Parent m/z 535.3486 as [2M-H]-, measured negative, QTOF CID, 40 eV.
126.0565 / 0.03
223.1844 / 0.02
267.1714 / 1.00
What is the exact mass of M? 268.1787. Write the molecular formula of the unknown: C14H24N2O3. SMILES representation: O=C(CN1CCC(C(=O)O)C1)NC1CCCCCC1. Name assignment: 1-[(cycloheptylcarbamoyl)methyl]pyrrolidine-3-carboxylic acid.
